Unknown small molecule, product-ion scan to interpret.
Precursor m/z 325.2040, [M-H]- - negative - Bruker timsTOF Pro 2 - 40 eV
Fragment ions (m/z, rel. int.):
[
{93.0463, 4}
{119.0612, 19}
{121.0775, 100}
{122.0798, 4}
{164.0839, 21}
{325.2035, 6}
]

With [M-H]- as the ion type, we get M = 325.2040 + 1.0073 = 326.2113.
Taking C19H26N4O from the 20 candidates at 10 ppm (+1.9 ppm error, RDBE 9).
Annotated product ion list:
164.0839 C8H10N3O-, loss of C11H15N
121.0775 C7H9N2-, loss of C12H16N2O
119.0612 C7H7N2-, loss of C12H18N2O
93.0463 C5H5N2-, loss of C14H20N2O
Putative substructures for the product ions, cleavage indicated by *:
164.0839 *NC(=O)c1n[nH]c2c1CCCC2
121.0775 *c1n[nH]c2c1CCCC2
119.0612 *c1n[nH]c2c1CCCC2
Our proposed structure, CC(C)c1ccc(C(N)CNC(=O)c2n[nH]c3c2CCCC3)cc1, matches the formula C19H26N4O.
